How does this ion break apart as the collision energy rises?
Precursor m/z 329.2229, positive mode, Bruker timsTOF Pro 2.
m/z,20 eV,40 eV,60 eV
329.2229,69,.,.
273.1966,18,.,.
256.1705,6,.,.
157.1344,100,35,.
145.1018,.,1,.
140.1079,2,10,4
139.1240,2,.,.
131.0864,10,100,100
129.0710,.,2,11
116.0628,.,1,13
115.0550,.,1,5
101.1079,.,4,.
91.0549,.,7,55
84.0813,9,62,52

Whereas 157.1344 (C8H17N2O+) is the most intense fragment under gentle conditions, 131.0864 (C10H11+) prevails under harsh ones.
Q: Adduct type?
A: [M+H]+
Q: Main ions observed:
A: 273.1966 C17H25N2O+; 157.1344 C8H17N2O+; 131.0864 C10H11+; 129.0710 C10H9+; 116.0628 C9H8+; 91.0549 C7H7+; 84.0813 C5H10N+
Q: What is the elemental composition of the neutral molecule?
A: C20H28N2O2
Q: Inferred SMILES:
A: CCC(=O)NC1CCCN(C(=O)CC2CCCc3ccccc32)C1
Q: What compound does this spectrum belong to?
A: N-{1-[2-(1,2,3,4-tetrahydronaphthalen-1-yl)acetyl]piperidin-3-yl}propanamide
